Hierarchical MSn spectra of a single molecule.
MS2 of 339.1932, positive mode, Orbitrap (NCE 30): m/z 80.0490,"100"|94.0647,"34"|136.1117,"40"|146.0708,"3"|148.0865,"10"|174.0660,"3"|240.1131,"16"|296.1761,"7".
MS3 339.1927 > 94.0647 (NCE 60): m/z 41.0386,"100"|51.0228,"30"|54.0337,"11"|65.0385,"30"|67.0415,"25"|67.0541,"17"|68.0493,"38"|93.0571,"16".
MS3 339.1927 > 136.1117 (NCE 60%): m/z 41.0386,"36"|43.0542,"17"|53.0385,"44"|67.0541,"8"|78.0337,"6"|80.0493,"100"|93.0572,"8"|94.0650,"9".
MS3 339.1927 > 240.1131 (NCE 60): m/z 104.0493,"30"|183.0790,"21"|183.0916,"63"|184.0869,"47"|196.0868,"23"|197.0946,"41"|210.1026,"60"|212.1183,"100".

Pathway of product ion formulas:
C18H23N6O+ -(C12H15N5O)-> C6H8N+
C18H23N6O+ -(C9H9N5O)-> C9H14N+
What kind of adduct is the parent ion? [M+H]+. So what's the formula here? C18H22N6O. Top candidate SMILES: Cc1nnnn1-c1cccc(NC(=O)C(CC(C)C)n2cccc2)c1.
